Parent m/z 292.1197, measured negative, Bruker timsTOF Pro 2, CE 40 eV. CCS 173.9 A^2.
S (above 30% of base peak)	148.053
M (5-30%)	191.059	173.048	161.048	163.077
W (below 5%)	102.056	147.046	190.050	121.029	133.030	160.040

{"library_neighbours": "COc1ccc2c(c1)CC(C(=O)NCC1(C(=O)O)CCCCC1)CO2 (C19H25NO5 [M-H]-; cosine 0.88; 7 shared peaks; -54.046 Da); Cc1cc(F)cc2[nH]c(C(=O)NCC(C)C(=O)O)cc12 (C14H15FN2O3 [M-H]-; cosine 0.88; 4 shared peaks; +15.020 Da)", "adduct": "[M-H]-", "neutral_mass": "293.1263", "formula": "C15H19NO5", "fragments": "191.059 C10H9NO3-; 173.048 C10H7NO2-; 163.077 C10H11O2-; 161.048 C9H7NO2-; 148.053 C9H8O2-; 147.046 C9H7O2-; 102.056 C4H8NO2-", "smiles": "COc1ccc2c(c1)CC(C(=O)NCC(C)C(=O)O)CO2"}
